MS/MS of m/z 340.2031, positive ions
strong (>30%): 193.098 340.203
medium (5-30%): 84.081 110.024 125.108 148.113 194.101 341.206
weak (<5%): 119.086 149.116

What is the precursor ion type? [M+H]+
Formula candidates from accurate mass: C18H30NO3P (-1.5 ppm), C19H30ClNO2 (-2.0 ppm), C20H25N3O2 (+3.4 ppm), C17H29N3O2S (-6.6 ppm), C10H29N9S2 (-8.6 ppm); 28 CHNOPSFCl formulas within 10 ppm
What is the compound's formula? C20H25N3O2
Give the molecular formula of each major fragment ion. 193.098 C10H13N2O2+; 148.113 C10H14N+; 125.108 C7H13N2+; 119.086 C9H11+
Double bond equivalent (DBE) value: 10
Structural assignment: C1Cc2ccccc2CCN1C(=O)c1c(C)nc(C(C)(C)C)[nH]c1=O
Name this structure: 2-tert-butyl-6-methyl-5-(2,3,4,5-tetrahydro-1H-3-benzazepine-3-carbonyl)-3,4-dihydropyrimidin-4-one
Which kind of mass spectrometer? Bruker timsTOF Pro 2
CE: stepped 20/40/60 eV
Collision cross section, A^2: 183.5
